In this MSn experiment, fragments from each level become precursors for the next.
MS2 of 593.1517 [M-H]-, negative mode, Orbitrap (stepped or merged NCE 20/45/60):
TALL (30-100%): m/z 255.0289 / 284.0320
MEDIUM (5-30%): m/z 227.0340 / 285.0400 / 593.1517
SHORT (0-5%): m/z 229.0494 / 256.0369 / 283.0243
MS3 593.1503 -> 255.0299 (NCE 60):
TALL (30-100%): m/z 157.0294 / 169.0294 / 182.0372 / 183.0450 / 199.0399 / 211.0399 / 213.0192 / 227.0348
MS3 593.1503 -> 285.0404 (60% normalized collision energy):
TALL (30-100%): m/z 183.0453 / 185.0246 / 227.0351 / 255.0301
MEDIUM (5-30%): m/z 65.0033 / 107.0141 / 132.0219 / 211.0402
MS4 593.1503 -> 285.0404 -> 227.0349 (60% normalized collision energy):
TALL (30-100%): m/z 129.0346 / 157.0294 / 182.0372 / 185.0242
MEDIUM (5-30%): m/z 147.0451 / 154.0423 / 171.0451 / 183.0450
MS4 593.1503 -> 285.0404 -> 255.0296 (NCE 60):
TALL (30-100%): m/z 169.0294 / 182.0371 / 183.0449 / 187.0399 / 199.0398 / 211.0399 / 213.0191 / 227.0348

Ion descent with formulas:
C27H29O15- -(C13H22O10)-> C14H7O5-
C27H29O15- -(C12H20O9)-> C15H9O6- -(C2H2O2)-> C13H7O4-
C27H29O15- -(C12H20O9)-> C15H9O6- -(CH2O)-> C14H7O5-
Q: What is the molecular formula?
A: C27H30O15
Q: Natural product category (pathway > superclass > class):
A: Shikimates and Phenylpropanoids / Flavonoids
Q: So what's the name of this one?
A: Kaempferol-3-O-glucosyl(1-2)rhamnoside
Q: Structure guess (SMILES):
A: CC1OC(Oc2c(-c3ccc(O)cc3)oc3cc(O)cc(O)c3c2=O)C(OC2OC(CO)C(O)C(O)C2O)C(O)C1O
